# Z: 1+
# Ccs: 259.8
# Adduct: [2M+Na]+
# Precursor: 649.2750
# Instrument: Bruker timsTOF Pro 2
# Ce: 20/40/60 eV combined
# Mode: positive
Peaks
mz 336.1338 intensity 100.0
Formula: C17H19N3O3
